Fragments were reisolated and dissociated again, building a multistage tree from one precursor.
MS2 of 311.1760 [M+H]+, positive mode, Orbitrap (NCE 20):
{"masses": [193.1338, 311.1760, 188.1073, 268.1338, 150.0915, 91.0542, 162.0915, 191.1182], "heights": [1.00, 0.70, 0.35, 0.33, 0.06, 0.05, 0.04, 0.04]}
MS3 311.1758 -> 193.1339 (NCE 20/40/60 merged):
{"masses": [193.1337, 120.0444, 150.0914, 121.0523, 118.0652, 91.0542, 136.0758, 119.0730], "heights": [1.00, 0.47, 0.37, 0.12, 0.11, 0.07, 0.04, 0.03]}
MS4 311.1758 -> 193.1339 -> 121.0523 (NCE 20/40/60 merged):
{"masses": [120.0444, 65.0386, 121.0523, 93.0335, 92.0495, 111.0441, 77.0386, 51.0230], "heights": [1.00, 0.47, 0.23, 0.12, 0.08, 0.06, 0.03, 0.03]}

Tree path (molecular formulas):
C19H23N2O2+ -(C8H6O)-> C11H17N2O+ -(C4H10N)-> C7H7NO+
{"formula": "C19H22N2O2", "smiles": "COc1ccccc1N1CCN(C(=O)Cc2ccccc2)CC1", "name": "PTGR2-IN-1"}
